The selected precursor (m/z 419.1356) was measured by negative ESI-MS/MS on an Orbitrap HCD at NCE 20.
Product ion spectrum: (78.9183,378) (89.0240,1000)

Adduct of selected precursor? [M+Cl]-. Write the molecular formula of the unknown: C19H23F3N2O3. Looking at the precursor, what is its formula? C19H23ClF3N2O3-. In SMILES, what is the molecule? O=C(NC1CCN(C(=O)c2ccccc2C(F)(F)F)CC1)C1CCOCC1.
